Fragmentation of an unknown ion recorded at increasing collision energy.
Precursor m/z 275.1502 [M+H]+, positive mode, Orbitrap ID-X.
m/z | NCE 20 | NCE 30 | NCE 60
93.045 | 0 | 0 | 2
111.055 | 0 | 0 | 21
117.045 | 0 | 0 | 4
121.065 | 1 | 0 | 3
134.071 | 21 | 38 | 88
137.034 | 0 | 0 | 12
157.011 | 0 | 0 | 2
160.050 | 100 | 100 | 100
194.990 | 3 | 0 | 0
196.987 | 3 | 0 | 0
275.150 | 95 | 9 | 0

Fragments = 160.050 C8H6N3O+, 134.071 C7H8N3+, 111.055 C5H7N2O+
Formula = C14H18N4O2
Smiles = CC1(NC(=O)Nc2ccn3ccnc3c2)CCCOC1
